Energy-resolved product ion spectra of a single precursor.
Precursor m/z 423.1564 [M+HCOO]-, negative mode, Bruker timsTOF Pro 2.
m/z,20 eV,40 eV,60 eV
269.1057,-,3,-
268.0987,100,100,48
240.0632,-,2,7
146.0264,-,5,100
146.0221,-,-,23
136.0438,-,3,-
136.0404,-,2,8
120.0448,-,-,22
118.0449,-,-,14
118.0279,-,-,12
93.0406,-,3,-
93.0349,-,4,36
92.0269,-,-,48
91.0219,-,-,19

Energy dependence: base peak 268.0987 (C16H14NO3-) at low CE -> 146.0264 (C8H4NO2-) at high CE.
Which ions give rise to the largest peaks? 268.0987 C16H14NO3-; 146.0264 C8H4NO2-; 120.0448 C7H6NO-; 118.0279 C7H4NO-; 93.0349 C6H5O-; 92.0269 C6H4O-
Assigned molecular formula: C22H22N2O4
State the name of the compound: N-(3,4-dihydro-2H-1-benzopyran-4-yl)-3-[(3,5-dimethyl-1,2-oxazol-4-yl)methoxy]benzamide
Propose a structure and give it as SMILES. Cc1noc(C)c1COc1cccc(C(=O)NC2CCOc3ccccc32)c1
